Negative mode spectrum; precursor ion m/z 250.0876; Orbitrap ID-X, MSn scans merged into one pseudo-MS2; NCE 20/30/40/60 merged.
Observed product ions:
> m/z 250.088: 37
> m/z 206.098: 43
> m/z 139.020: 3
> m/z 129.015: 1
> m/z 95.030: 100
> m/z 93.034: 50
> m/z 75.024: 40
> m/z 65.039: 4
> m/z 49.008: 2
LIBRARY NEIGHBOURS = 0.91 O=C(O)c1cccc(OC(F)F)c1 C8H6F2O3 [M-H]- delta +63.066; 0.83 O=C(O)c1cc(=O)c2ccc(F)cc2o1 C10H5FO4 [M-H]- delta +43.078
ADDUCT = [M-H]-
CANDIDATE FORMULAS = C6H11F2N7O2 (+2.6 ppm), C13H14FNO3 (-3.6 ppm), C11H14ClN5 (+4.4 ppm); 11 CHNOPSFCl formulas within 5 ppm
FORMULA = C13H14FNO3
FRAGMENTS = 206.098 C12H13FNO-, 95.030 C6H4F-, 93.034 C6H5O-, 75.024 C6H3-, 65.039 C5H5-
GROUPS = carboxylic acid; amide; benzene ring; piperidine; aryl fluoride
SMILES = O=C(O)C1CCCN(C(=O)c2ccccc2F)C1
